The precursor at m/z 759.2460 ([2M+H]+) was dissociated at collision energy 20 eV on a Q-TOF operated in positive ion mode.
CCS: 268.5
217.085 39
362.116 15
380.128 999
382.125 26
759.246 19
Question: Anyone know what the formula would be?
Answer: C17H21N3O5S
Question: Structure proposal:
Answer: Cn1cc(C(=O)O)c(-c2ccc(NS(=O)(=O)CC3CCCCO3)cc2)n1
Question: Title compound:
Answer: 1-methyl-3-{4-[(oxan-2-yl)methanesulfonamido]phenyl}-1H-pyrazole-4-carboxylic acid
